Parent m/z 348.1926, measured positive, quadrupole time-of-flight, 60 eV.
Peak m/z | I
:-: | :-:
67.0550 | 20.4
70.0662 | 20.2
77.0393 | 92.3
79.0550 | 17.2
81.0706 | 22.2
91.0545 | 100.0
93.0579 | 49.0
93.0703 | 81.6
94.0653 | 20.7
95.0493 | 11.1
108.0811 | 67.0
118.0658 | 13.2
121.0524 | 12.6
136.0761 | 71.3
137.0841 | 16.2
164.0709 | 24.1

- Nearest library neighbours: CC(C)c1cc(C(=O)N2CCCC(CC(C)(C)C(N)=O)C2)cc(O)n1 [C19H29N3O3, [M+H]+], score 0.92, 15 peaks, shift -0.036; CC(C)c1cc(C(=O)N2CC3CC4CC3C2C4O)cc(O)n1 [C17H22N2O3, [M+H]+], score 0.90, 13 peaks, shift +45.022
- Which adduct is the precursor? [M+H]+
- From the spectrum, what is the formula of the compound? C18H25N3O4
- For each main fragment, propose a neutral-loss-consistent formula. 136.0761 C8H10NO+, 108.0811 C7H10N+, 93.0703 C7H9+, 91.0545 C7H7+, 77.0393 C6H5+
- Which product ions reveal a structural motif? 70.0662 = pyrrolinium (proline/pyrrolidine immonium)
- Rings/DBs: 8
- Report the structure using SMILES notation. C12COCCC1(C(=O)NC)CN(C(=O)c1cc(O)nc(C(C)C)c1)C2
